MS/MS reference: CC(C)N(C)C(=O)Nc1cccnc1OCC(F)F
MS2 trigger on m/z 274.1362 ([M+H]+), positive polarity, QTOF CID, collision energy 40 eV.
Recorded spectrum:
intense [>30%]: m/z 110.048 [C5H6N2O+]
moderate [5-30%]: m/z 82.052 [C4H6N2+]	93.045 [C5H5N2+]	119.025 [C6H3N2O+]	136.027 [C6H4N2O2+]	137.034 [C6H5N2O2+]	175.068 [C7H9F2N2O+]	201.048 [C8H7F2N2O2+]
faint [<5%]: m/z 81.045 [C4H5N2+]	91.029 [C5H3N2+]	149.059	150.067	181.042 [C8H6FN2O2+]
